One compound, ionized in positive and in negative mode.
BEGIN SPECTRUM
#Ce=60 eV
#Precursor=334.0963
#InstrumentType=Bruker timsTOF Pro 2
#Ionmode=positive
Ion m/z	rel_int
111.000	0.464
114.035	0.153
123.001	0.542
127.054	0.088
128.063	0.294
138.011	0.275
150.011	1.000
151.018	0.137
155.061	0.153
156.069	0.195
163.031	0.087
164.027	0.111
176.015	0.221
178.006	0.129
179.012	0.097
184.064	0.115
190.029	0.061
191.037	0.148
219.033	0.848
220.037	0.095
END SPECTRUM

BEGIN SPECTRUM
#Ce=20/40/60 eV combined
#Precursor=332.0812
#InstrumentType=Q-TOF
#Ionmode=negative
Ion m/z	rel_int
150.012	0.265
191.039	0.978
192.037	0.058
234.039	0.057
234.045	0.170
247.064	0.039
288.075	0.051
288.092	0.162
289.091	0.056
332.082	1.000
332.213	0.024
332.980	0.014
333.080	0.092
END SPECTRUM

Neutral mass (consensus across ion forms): 333.0890 from 334.0963 as [M+H]+, 333.0885 from 332.0812 as [M-H]-
{"formula": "C16H16ClN3O3", "fragments": "from the [M+H]+ precursor, 219.033 C11H8ClN2O+, 191.037 C10H8ClN2+, 156.069 C10H8N2+, 155.061 C10H7N2+, 111.000 C6H4Cl+", "smiles": "n1c(C)c(C(=O)N2CCC(C(=O)O)C2)cn1-c1ccc(Cl)cc1", "name": "1-[1-(4-chlorophenyl)-3-methyl-1H-pyrazole-4-carbonyl]pyrrolidine-3-carboxylic acid"}
